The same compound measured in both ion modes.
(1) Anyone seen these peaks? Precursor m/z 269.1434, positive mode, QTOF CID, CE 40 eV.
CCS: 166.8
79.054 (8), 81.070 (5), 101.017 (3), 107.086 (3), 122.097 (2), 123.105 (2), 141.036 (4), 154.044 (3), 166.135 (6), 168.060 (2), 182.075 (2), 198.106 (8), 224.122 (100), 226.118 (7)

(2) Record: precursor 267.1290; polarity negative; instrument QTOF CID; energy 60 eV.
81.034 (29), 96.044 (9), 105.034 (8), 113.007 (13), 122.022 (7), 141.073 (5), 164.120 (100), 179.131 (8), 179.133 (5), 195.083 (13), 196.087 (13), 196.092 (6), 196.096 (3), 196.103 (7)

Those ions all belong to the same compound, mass 268.1361 from 269.1434 as [M+H]+, 268.1363 from 267.1290 as [M-H]-.
formula	C12H20N4OS
fragments	from the [M+H]+ precursor, 224.122 C11H18N3S+; 198.106 C9H16N3S+; 166.135 C9H16N3+; 154.044 C6H8N3S+; 81.070 C6H9+
smiles	n1[nH]c(SC(C)C(N)=O)nc1CCC1CCCC1
